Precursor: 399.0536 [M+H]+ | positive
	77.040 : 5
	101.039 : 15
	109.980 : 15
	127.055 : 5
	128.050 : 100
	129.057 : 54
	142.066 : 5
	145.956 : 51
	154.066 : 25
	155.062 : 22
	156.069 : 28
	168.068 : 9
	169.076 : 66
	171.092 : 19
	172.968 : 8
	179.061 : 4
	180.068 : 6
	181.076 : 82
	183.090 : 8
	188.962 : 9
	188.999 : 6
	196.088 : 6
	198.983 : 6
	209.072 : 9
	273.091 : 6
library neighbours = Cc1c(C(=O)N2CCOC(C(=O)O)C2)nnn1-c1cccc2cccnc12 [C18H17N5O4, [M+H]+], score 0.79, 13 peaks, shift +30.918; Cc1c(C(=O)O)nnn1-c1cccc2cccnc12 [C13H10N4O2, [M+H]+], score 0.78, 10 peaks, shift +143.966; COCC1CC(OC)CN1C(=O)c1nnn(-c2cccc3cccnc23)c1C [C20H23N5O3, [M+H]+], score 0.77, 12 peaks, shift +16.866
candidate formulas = C18H12Cl2N6O (+3.4 ppm), C9H20Cl2N4O7S (+8.4 ppm), C13H6F4N8O3 (-9.0 ppm); 249 CHNOPSFCl formulas within 10 ppm
formula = C18H12Cl2N6O
smiles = Cc1c(C(=O)Nc2cc(Cl)c(Cl)cn2)nnn1-c1cccc2cccnc12
instrument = Bruker timsTOF Pro 2
collision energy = 60 eV
ccs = 195.6
